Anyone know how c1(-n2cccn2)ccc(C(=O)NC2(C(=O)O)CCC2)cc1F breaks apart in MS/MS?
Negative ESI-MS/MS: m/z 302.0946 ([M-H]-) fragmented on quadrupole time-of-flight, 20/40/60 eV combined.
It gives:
161.052; 1.00
230.073; 0.76
114.035; 0.66
141.046; 0.52
258.105; 0.42
302.094; 0.41
274.063; 0.07
215.049; 0.05
